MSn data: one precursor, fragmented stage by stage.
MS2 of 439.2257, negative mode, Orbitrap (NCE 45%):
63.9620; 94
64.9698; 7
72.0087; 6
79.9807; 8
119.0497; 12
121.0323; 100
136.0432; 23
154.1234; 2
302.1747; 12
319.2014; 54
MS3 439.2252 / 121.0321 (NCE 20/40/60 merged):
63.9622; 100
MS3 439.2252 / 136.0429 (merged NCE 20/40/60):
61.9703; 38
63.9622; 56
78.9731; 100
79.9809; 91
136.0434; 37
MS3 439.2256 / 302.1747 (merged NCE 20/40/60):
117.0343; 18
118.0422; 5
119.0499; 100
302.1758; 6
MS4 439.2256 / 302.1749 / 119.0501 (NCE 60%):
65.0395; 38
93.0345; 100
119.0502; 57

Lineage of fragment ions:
C22H35N2O5S-, minus C18H26N2O3 gives C4H9O2S-
C22H35N2O5S-, minus C18H25NO3 gives C4H10NO2S-
C22H35N2O5S-, minus C4H11NO2S gives C18H24NO3-, minus C10H17NO2 gives C8H7O-
Adduct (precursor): [M-H]-
What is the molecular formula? C22H36N2O5S
Chemical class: Organic acids and derivatives > Carboxylic acids and derivatives > Amino acids, peptides, and analogues
What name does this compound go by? tirofiban
Please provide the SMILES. CCCCS(=O)(=O)NC(Cc1ccc(OCCCCC2CCNCC2)cc1)C(=O)O
